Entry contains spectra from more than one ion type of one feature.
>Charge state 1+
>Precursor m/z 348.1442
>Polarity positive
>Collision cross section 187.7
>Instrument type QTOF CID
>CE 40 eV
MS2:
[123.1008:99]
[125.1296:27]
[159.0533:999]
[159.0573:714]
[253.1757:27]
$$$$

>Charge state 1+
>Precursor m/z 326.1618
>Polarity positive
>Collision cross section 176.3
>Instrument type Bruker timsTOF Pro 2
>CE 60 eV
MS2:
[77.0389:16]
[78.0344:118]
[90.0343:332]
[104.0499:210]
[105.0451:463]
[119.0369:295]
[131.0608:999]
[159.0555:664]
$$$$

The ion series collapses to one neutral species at 325.1550 from 348.1442 as [M+Na]+, 325.1545 from 326.1618 as [M+H]+.
FORMULA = C17H19N5O2
FRAGMENTS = from the [M+H]+ precursor, 159.0555 C9H7N2O+; 131.0608 C8H7N2+; 105.0451 C6H5N2+; 78.0344 C5H4N+
SMILES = CCc1nc(C2CCCN2C(=O)c2nc(C)n3ccccc23)no1
NAME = 5-ethyl-3-(1-{3-methylimidazo[1,5-a]pyridine-1-carbonyl}pyrrolidin-2-yl)-1,2,4-oxadiazole
